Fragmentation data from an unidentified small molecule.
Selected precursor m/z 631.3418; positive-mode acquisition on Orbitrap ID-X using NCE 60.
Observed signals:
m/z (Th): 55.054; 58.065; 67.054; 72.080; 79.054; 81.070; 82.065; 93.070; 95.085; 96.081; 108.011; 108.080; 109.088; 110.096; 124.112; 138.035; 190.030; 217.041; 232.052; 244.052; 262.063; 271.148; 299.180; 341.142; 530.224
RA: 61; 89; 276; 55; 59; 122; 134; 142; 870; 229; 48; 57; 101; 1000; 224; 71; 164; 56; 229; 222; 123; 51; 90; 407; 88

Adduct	[M+H]+
Formula	C32H47FN6O4S
Class	Ethers
Smiles	c1(Oc2ccc(F)cc2C(=O)N(C(C)C)C(C)C)cncnc1N1CC2(CCN(CC3CCC(NS(C)(=O)=O)CC3)CC2)C1
